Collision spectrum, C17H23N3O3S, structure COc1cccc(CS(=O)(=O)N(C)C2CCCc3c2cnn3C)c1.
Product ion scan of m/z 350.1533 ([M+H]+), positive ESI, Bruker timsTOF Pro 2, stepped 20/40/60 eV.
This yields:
abundant (30-100%): 350.154 [C17H24N3O3S+], 135.092 [C8H11N2+]
less abundant (5-30%): 136.089, 150.103 [C8H12N3+], 121.067, 137.098, 122.073 [C6H8N3+], 108.069 [C6H8N2+], 109.077 [C6H9N2+], 286.192, 133.077 [C8H9N2+], 107.061 [C6H7N2+]
low abundance (0-5%): 164.119 [C9H14N3+], 229.134, 165.126, 149.108 [C9H13N2+], 91.055 [C7H7+], 94.065 [C6H8N+], 119.062 [C7H7N2+], 148.099 [C9H12N2+]
